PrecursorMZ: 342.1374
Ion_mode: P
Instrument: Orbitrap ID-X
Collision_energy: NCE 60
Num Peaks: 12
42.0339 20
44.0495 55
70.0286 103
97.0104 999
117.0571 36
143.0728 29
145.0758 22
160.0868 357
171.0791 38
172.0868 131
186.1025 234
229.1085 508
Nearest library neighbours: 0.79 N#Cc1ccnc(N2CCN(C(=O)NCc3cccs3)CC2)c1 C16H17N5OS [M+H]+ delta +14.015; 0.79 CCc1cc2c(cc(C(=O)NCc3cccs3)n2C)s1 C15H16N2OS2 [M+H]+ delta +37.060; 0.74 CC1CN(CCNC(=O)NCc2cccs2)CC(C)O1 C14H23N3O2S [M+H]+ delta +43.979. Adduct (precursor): [M+H]+. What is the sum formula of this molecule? C17H19N5OS. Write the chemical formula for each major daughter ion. 229.1085 C12H13N4O+; 160.0868 C9H10N3+; 97.0104 C5H5S+. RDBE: 11. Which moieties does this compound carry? urea; pyridine; thiophene; pyrazole. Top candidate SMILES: C(CNC(=O)NCc1cccs1)n1nc(-c2cccnc2)cc1C.
